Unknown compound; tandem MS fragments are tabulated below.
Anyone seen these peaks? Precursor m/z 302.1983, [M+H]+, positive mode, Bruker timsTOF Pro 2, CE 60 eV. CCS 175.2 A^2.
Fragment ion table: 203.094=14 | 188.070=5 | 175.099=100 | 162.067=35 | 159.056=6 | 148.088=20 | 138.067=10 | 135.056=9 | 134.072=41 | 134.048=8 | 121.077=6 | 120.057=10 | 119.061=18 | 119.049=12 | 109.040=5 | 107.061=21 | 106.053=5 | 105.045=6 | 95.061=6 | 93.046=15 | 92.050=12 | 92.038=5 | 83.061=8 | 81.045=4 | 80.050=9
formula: C16H23N5O
groups: amide; imidazole; pyrazole
smiles: C=CCC(CC)NC(=O)c1c(C)nn(C)c1-n1ccnc1C
